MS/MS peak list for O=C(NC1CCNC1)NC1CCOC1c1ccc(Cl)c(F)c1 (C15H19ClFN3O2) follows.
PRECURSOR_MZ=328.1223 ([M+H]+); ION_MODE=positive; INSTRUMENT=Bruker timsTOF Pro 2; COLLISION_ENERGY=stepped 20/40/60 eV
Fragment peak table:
**+ [<5%]** 68.0497 134.0526 146.0533
**++ [5-30%]** 113.0714 143.0065 328.1226
**+++ [>30%]** 70.0656 87.0921
CCS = 171.9
